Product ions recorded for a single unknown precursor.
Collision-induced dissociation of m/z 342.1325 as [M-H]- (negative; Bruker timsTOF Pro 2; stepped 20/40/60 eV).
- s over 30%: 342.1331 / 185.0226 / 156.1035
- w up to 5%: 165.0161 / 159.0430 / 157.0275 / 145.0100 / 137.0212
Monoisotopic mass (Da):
343.1395
Which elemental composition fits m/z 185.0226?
C9H4F3O-
Which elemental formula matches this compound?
C17H20F3NO3
Degrees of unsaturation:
7
Structural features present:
carboxylic acid; amide; benzene ring; trifluoromethyl
Identify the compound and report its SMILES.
O=C(O)CC1CCCN(C(=O)Cc2ccc(C(F)(F)F)cc2)CC1
Compound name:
2-(1-{2-[4-(trifluoromethyl)phenyl]acetyl}azepan-4-yl)acetic acid
